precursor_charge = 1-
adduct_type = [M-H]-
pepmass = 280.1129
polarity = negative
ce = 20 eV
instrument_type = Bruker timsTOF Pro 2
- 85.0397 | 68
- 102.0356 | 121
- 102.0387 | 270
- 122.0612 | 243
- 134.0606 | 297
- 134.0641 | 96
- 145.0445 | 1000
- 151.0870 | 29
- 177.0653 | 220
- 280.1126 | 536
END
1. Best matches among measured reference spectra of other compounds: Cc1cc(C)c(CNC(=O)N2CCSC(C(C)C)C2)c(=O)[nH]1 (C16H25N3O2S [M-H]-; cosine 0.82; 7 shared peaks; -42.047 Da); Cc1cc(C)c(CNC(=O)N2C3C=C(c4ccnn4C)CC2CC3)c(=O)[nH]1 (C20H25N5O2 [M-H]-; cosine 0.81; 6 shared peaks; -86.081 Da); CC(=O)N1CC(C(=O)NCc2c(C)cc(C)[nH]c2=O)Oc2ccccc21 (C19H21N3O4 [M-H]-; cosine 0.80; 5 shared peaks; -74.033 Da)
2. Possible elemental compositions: C13H16F5N (-0.4 ppm), C13H19N3O2S (+1.3 ppm), C10H18ClF2N5 (-6.1 ppm); 21 CHNOPSFCl formulas within 10 ppm
3. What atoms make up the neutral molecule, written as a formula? C13H19N3O2S
4. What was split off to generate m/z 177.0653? C4H9NS
5. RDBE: 6
6. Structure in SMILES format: Cc1cc(C)c(CNC(=O)N2CCSCC2)c(=O)[nH]1
